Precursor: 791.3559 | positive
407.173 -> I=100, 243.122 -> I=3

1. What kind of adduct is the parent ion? [2M+Na]+
2. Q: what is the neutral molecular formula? C17H28N4O4S
3. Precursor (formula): C34H56N8NaO8S2+
4. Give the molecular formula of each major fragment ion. 243.122 C11H16N4NaO+
5. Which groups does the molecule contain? lactam, sulfonamide, pyrazole
6. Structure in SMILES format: N(CCOCC1CC1)(C1CCCN(c2cc(C)nn2C)C1=O)S(C)(=O)=O
7. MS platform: Bruker timsTOF Pro 2
8. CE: 60 eV
9. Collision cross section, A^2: 259.6
